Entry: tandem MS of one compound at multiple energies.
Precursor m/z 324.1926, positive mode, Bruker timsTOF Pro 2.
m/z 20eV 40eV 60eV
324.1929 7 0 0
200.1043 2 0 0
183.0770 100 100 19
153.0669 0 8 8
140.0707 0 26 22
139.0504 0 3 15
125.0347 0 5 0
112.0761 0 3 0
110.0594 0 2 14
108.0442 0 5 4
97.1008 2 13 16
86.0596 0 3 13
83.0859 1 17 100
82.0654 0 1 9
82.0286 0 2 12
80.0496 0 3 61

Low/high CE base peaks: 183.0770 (C8H11N2O3+) / 83.0859 (C6H11+).
Which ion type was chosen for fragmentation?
[M+H]+
What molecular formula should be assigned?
C16H25N3O4
Inferred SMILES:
[nH]1c(=O)c(CNC(=O)CC2(C)CCCC2)cn(CCOC)c1=O
